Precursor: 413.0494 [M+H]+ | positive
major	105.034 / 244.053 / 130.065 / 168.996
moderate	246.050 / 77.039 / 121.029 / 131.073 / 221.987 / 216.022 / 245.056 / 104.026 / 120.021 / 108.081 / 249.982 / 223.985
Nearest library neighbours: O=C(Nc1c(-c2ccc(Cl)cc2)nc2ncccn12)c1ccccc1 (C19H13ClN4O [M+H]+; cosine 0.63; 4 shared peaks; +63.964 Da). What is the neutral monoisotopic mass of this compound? 412.0415. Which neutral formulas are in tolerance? C18H18Cl2N2O3S (+1.5 ppm), C9H14ClF4N6O4P (-4.3 ppm), C17H17O8PS (+9.6 ppm); 280 CHNOPSFCl formulas within 10 ppm. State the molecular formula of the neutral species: C18H18Cl2N2O3S. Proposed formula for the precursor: C18H19Cl2N2O3S+. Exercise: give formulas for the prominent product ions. 168.996 C7H5O3S+, 131.073 C9H9N+, 130.065 C9H8N+, 105.034 C7H5O+, 77.039 C6H5+. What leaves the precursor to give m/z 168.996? C11H14Cl2N2. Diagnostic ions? 105.034 = benzoyl, 77.039 = phenyl. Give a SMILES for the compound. CN(C)S(=O)(=O)c1cccc(C(=O)N2CCCc3cc(Cl)cc(Cl)c32)c1. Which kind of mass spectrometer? Bruker timsTOF Pro 2. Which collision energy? 60 eV. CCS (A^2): 186.4.
